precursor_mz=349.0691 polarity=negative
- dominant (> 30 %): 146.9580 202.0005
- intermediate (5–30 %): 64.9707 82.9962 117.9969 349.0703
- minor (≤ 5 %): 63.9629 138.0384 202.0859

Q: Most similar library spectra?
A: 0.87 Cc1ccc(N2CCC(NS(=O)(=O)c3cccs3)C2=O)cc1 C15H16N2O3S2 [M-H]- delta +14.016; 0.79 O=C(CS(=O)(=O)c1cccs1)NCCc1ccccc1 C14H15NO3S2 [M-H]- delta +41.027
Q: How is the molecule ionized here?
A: [M-H]-
Q: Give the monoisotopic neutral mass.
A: 350.0759
Q: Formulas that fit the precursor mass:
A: C16H18N2O3S2 (+1.4 ppm), C12H14F3N4O3P (+2.3 ppm), C18H19ClO3S (+5.8 ppm); 126 CHNOPSFCl formulas within 10 ppm
Q: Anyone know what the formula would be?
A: C16H18N2O3S2
Q: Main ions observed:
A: 202.0005 C7H8NO2S2-; 146.9580 C4H3O2S2-; 82.9962 C4H3S-
Q: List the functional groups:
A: amide, sulfonamide, benzene ring, thiophene
Q: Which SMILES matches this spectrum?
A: Cc1cccc(NC(=O)c2sccc2S(=O)(=O)NC2CC2)c1C
Q: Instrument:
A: Bruker timsTOF Pro 2
Q: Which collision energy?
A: 20/40/60 eV combined
Q: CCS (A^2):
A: 177.7
